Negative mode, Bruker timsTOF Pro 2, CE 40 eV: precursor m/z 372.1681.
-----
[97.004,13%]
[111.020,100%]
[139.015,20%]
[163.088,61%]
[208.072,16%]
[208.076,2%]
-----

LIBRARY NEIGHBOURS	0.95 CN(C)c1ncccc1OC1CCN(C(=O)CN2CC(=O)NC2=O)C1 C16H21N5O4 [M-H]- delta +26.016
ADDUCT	[M-H]-
NEUTRAL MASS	373.1750
CANDIDATE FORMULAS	C18H23N5O4 (+1.0 ppm), C11H20F5N9 (-2.2 ppm), C16H20FN9O (-5.6 ppm), C14H33ClN3O2PS (+9.1 ppm); 65 CHNOPSFCl formulas within 10 ppm
FORMULA	C18H23N5O4
SMILES	C1(=O)NC(=O)CN1CC(=O)N1CCC(Oc2cccnc2N2CCCC2)C1
NAME	1-[2-oxo-2-(3-{[2-(pyrrolidin-1-yl)pyridin-3-yl]oxy}pyrrolidin-1-yl)ethyl]imidazolidine-2,4-dione
